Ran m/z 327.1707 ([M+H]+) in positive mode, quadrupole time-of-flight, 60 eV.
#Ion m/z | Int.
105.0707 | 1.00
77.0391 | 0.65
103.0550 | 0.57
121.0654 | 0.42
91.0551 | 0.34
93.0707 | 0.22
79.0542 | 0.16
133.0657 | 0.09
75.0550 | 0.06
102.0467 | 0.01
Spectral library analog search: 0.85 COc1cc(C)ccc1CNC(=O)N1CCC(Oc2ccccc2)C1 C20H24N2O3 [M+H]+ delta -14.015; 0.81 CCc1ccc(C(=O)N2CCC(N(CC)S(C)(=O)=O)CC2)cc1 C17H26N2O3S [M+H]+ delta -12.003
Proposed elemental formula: C19H22N2O3
Annotate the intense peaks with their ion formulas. 133.0657 C9H9O+, 121.0654 C8H9O+, 105.0707 C8H9+, 103.0550 C8H7+, 93.0707 C7H9+, 91.0551 C7H7+, 79.0542 C6H7+, 77.0391 C6H5+
List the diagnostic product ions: 91.0551 = benzyl/tropylium, 77.0391 = phenyl
Contained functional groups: phenol; urea; benzene ring
Top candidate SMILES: Cc1ccc2c(c1)C(NC(=O)N(C)C(C)c1cccc(O)c1)CO2
Record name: 1-[1-(3-hydroxyphenyl)ethyl]-1-methyl-3-(5-methyl-2,3-dihydro-1-benzofuran-3-yl)urea
